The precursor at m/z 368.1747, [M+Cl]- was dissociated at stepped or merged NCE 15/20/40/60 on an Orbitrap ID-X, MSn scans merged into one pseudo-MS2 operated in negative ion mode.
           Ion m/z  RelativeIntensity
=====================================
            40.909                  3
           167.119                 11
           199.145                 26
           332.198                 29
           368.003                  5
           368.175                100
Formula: C18H27N3O3
Fragments: 332.198 C18H26N3O3-, 199.145 C10H19N2O2-, 167.119 C9H15N2O-
Smiles: C(=O)(Nc1cccc(C)c1)N1CCCC(C(=O)NC(C)COC)C1
